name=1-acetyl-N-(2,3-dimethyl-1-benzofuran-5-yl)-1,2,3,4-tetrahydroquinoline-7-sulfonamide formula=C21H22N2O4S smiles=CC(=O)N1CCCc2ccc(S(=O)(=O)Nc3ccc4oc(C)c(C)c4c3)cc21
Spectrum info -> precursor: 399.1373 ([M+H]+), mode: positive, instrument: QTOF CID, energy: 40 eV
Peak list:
intermediate (5-30%) at m/z 146.0606 [C9H8NO+],160.0763 [C10H10NO+].
dominant (above 30% of base peak) at m/z 161.0842 [C10H11NO+].
CCS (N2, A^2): 194.7
